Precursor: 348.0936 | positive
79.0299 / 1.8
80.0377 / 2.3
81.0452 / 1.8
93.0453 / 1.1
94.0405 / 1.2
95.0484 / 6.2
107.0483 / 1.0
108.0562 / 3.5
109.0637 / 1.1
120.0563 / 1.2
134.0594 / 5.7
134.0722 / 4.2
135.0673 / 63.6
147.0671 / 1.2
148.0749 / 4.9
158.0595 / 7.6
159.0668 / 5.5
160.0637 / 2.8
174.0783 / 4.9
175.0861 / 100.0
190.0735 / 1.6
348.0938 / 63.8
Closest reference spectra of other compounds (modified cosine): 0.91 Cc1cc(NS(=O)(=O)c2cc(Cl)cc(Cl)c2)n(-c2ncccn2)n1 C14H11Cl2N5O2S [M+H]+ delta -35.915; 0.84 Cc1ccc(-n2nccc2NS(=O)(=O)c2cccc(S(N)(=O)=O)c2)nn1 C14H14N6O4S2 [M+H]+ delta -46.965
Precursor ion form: [M+H]+
What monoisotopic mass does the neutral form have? 347.0852
Q: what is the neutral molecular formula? C15H14FN5O2S
Main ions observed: 159.0668 C8H7N4+
Can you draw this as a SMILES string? Cc1cc(NS(=O)(=O)c2c(C)cccc2F)n(-c2ncccn2)n1
Which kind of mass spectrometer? Bruker timsTOF Pro 2
Which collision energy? stepped 20/40/60 eV
Collision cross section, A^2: 175.8
